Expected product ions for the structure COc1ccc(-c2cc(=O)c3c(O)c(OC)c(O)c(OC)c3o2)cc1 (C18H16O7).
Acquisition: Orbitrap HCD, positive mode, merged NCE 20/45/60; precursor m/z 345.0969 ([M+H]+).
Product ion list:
ABUNDANT: 133.065,154.998,182.993,201.003,315.050 [C16H11O7+],345.097 [C18H17O7+]
LESS ABUNDANT: 135.044,312.063 [C17H12O6+]
